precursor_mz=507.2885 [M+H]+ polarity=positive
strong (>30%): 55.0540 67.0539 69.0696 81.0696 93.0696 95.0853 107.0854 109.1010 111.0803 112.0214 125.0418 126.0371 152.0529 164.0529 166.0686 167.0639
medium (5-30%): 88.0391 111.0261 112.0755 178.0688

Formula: C27H42N2O5S
Groups: lactam; ketone; alcohol; thiazole; epoxide
Smiles: CC(=Cc1csc(C)n1)C1CC2OC2(C)CCCC(C)C(O)C(C)C(=O)C(C)(C)C(O)CC(=O)N1
Name: Ixabepilone
Instrument: Orbitrap ID-X
Collision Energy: NCE 60
